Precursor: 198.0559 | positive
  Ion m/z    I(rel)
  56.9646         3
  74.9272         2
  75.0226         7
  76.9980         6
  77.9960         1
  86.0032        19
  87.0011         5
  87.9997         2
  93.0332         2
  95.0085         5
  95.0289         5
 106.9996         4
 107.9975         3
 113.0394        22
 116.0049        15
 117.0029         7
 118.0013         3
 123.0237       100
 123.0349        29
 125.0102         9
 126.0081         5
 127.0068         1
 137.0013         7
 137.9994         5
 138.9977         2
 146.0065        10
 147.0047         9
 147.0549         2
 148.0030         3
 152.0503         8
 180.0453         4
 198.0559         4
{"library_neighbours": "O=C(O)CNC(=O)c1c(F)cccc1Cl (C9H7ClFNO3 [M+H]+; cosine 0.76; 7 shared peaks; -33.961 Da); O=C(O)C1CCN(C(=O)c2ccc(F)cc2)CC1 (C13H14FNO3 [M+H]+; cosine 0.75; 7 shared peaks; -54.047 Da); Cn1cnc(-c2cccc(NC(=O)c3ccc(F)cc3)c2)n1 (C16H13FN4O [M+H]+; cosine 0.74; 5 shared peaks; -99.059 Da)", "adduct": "[M+H]+", "neutral_mass": "197.0488", "formula": "C9H8FNO3", "precursor_ion": "C9H9FNO3+", "fragments": "180.0453 C9H7FNO2+; 152.0503 C8H7FNO+; 123.0237 C7H4FO+; 95.0289 C6H4F+; 75.0226 C6H3+", "smiles": "O=C(O)CNC(=O)c1ccccc1F", "instrument": "Orbitrap ID-X", "collision_energy": "merged NCE 15/20/60"}
